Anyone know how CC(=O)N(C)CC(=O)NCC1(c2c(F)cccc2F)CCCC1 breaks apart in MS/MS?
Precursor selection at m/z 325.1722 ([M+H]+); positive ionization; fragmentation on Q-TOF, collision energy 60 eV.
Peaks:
86.060:34 114.055:20 127.036:100 133.046:6 141.054:2 153.052:14
CCS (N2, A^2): 170.9
